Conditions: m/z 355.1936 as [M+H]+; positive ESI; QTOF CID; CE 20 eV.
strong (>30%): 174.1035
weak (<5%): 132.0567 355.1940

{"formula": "C20H23FN4O", "smiles": "CC(C)n1ncc2cc(CN3CCC(Oc4cccc(F)c4)C3)cnc21", "name": "3-(3-fluorophenoxy)-1-{[1-(propan-2-yl)-1H-pyrazolo[3,4-b]pyridin-5-yl]methyl}pyrrolidine"}
